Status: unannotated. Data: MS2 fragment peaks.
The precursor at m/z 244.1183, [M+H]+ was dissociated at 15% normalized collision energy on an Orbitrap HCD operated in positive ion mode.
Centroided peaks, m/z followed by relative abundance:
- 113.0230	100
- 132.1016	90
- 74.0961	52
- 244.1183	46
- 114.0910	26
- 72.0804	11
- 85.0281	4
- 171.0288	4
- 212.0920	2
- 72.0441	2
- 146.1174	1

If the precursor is [M+H]+, then M = 244.1183 - 1.0073 = 243.1110 Da.
7 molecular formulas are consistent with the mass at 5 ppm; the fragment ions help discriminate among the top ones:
C11H17NO5 +1.4 ppm, 100%
C9H19F2NO2S +2.3 ppm, 99%
C8H18FNO6 -3.3 ppm, 54%
Tied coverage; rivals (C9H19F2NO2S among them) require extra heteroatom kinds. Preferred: C11H17NO5, +1.4 ppm, RDBE 4.
Annotated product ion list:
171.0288 C7H7O5+, loss of diethylamine (C4H11N)
132.1016 C6H14NO2+, loss of C5H4O3
114.0910 C6H12NO+, loss of C5H6O4
113.0230 C5H5O3+, loss of C6H13NO2
85.0281 C4H5O2+, loss of C7H13NO3
74.0961 C4H12N+, loss of C7H6O5
72.0804 C4H10N+, loss of C7H8O5
Record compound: Tepilamide [C11H17NO5] CCN(CC)C(=O)COC(=O)C=CC(=O)OC
